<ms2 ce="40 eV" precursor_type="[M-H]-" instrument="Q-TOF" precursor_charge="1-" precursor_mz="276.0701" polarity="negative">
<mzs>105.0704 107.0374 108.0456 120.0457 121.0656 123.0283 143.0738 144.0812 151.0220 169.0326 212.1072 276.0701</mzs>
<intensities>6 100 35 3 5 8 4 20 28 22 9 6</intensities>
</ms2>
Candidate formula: C14H15NO3S. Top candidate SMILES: Cc1ccc(C)c(S(=O)(=O)Nc2cccc(O)c2)c1. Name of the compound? N-(3-hydroxyphenyl)-2,5-dimethylbenzene-1-sulfonamide.
